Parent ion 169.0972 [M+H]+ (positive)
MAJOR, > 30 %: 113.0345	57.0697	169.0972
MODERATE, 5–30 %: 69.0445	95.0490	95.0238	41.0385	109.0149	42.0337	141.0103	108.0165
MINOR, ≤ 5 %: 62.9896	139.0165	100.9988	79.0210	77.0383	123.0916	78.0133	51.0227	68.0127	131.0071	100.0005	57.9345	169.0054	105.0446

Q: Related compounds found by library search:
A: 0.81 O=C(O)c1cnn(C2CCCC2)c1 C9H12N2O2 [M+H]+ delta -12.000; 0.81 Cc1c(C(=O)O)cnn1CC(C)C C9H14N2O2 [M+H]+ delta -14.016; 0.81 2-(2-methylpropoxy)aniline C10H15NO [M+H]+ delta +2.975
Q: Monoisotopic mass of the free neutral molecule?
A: 168.0899
Q: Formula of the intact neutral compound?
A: C8H12N2O2
Q: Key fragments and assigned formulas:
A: 113.0345 C4H5N2O2+, 69.0445 C3H5N2+, 57.0697 C4H9+
Q: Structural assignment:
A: CC(C)Cn1cc(C(=O)O)cn1
Q: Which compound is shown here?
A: 1-Isobutyl-1H-pyrazole-4-carboxylic acid
Q: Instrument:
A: Orbitrap ID-X
Q: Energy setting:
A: merged NCE 20/30/60
